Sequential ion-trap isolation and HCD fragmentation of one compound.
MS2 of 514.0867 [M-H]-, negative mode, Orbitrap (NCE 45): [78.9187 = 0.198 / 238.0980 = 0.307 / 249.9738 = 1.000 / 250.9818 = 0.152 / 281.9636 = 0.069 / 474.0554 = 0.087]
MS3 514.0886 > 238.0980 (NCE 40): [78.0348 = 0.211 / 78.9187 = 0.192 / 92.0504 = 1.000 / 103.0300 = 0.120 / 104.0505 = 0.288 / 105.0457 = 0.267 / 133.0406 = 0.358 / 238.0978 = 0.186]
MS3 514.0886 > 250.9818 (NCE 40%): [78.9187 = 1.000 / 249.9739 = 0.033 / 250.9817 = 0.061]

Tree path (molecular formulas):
C26H21BrN5O2- -(C12H9BrN2O)-> C14H12N3O-
C26H21BrN5O2- -(C16H13N3O)-> C10H8BrN2O-
Question: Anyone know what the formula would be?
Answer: C26H22BrN5O2
Question: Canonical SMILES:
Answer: C#CCN(Cc1cc2c(=O)nc(C)[nH]c2cc1Br)c1ccc(C(=O)NCc2cccnc2)cc1
